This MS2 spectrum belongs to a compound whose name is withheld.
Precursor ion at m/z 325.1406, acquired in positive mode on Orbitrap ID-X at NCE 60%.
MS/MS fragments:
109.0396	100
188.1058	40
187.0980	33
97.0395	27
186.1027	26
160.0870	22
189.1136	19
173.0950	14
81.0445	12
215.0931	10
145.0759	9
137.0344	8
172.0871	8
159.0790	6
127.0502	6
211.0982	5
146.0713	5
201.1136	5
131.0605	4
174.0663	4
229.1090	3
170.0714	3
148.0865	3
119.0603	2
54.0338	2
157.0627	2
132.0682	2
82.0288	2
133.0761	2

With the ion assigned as [M+H]+, the free molecule has mass 325.1406 - 1.0073 = 324.1333.
5 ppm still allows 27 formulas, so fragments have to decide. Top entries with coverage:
C16H16N6O2 -0.5 ppm, 100%
C8H18ClFN10O -1.4 ppm, 93%
C11H17ClN10 +2.2 ppm, 88%
C11H16F4N6O +3.6 ppm, 58%
C13H17FN6O3 -4.0 ppm, 99%
Fragment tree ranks C16H16N6O2 first (-0.5 ppm, RDBE 12).
Diagnostic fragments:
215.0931 C11H11N4O+, loss of C5H6N2O
189.1136 C10H13N4+, loss of C6H4N2O2
187.0980 C10H11N4+, loss of C6H6N2O2
160.0870 C9H10N3+, loss of C7H7N3O2
109.0396 C5H5N2O+, loss of C11H12N4O
97.0395 C4H5N2O+, loss of C12H12N4O
81.0445 C4H5N2+, loss of C12H12N4O2
Pieces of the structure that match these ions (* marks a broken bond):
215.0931 *C(=O)NCc1ccnc(-c2cnn(C)c2)c1
189.1136 *NCc1ccnc(-c2cnn(C)c2)c1
187.0980 *NCc1ccnc(-c2cnn(C)c2)c1
160.0870 *c1ccnc(-c2cnn(C)c2)c1
The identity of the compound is Cn1cc(-c2cc(CNC(=O)Cn3ncccc3=O)ccn2)cn1, formula C16H16N6O2.
